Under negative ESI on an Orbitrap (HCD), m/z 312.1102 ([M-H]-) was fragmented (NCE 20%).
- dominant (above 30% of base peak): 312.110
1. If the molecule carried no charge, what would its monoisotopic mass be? 313.1175
2. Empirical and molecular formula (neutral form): C15H15N5O3
